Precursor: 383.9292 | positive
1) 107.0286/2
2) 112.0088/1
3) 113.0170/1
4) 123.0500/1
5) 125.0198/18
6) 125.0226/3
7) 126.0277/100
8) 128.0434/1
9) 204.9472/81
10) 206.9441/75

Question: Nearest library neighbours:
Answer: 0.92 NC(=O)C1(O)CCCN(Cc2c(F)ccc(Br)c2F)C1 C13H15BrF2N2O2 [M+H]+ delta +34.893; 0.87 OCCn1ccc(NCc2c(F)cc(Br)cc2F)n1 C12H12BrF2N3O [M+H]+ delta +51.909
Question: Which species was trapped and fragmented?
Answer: [M+H]+
Question: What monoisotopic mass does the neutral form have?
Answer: 382.9209
Question: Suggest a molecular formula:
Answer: C10H8BrF2N3O2S2
Question: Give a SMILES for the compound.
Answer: c1(S(N)(=O)=O)cnc(NCc2cc(F)c(F)cc2Br)s1
Question: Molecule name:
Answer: 2-{[(2-bromo-4,5-difluorophenyl)methyl]amino}-1,3-thiazole-5-sulfonamide
Question: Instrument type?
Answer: Bruker timsTOF Pro 2
Question: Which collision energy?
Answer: 60 eV
Question: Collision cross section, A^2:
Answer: 173.7
